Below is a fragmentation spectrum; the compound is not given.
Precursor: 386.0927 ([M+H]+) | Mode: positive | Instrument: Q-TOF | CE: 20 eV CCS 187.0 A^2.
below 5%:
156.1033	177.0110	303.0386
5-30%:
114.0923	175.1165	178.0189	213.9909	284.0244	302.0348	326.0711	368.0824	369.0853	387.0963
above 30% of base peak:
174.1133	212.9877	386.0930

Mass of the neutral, [M+H]+ basis: 386.0927 - 1.0073 = 385.0854 Da
Filtering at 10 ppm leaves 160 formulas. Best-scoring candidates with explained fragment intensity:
C10H20F4N3O4PS +1.6 ppm, 91%
C18H21Cl2NO4 +1.7 ppm, 94%
C17H21ClNO5P +2.2 ppm, 94%
Coverage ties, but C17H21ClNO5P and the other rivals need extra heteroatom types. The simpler C18H21Cl2NO4 is right (+1.7 ppm; RDBE 8).
So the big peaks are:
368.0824 C18H20Cl2NO3+, loss of water (H2O)
326.0711 C16H18Cl2NO2+, loss of acetic acid (C2H4O2)
302.0348 C13H14Cl2NO3+, loss of C5H8O
284.0244 C13H12Cl2NO2+, loss of C5H10O2
212.9877 C10H7Cl2O+, loss of C8H15NO3
177.0110 C10H6ClO+, loss of C8H16ClNO3
174.1133 C8H16NO3+, loss of C10H6Cl2O
156.1033 C8H14NO2+, loss of C10H8Cl2O2
114.0923 C6H12NO+, loss of C12H10Cl2O3
Suggested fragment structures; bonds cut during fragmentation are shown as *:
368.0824 *C(=O)CCN(C(=O)C1CC1c1ccc(Cl)cc1Cl)C1CCOCC1
326.0711 *CN(C(=O)C1CC1c1ccc(Cl)cc1Cl)C1CCOCC1
302.0348 *N(CCC(=O)O)C(=O)C1CC1c1ccc(Cl)cc1Cl
284.0244 *C(=O)CCN(*)C(=O)C1CC1c1ccc(Cl)cc1Cl
We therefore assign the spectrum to O=C(O)CCN(C(=O)C1CC1c1ccc(Cl)cc1Cl)C1CCOCC1, a compound of formula C18H21Cl2NO4.
